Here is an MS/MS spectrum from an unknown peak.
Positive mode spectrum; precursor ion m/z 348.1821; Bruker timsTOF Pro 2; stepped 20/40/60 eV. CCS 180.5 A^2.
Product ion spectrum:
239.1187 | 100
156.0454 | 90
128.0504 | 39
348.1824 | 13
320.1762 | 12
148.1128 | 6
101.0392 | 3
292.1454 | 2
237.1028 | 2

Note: [M+H]+ assumed; M = 348.1821 - 1.0073 = 347.1748 Da.
Within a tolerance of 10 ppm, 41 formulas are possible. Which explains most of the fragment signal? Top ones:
C20H21N5O +0.6 ppm, 100%
C17H22FN5O2 -2.7 ppm, 99%
C18H26N3O2P -4.1 ppm, 98%
Looks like C20H21N5O is the answer: fragments fit, +0.6 ppm, RDBE 13.
Fragment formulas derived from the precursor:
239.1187 C15H15N2O+, loss of C5H7N3
156.0454 C10H6NO+, loss of C10H16N4
128.0504 C9H6N+, loss of C11H16N4O
Structure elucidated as O=C(c1cccc2cccnc12)N1CCCC1Cn1cc(C2CC2)nn1; its formula is C20H21N5O.
